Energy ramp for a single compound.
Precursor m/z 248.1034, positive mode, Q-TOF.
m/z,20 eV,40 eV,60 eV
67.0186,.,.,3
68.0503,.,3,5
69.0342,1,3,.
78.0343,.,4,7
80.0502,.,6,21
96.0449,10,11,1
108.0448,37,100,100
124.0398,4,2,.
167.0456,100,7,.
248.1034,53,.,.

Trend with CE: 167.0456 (C7H7N2O3+) dominant early, 108.0448 (C6H6NO+) dominant late.
ADDUCT	[M+H]+
FRAGMENTS	167.0456 C7H7N2O3+; 108.0448 C6H6NO+; 96.0449 C5H6NO+; 80.0502 C5H6N+
FORMULA	C12H13N3O3
SMILES	Cc1[nH]ccc1C(=O)N1CC2C(=O)NC(=O)C2C1
